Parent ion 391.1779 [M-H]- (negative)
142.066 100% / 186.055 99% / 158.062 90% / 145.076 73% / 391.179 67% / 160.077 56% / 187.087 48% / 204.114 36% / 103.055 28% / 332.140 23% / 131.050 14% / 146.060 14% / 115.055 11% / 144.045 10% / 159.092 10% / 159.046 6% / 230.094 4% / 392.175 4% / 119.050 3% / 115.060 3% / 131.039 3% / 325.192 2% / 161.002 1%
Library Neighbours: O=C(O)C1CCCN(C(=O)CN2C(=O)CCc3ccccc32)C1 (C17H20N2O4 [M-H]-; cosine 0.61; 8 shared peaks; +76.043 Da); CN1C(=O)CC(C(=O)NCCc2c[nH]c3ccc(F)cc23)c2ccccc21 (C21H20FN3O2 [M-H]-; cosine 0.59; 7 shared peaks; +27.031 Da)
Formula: C22H24N4O3
Precursor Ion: C22H23N4O3-
Smiles: NC(=O)CN1CCc2ccc(NC(=O)CN3CCc4ccccc4C3=O)cc2C1
Instrument: Bruker timsTOF Pro 2
Collision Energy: 40 eV
Ccs: 209.5
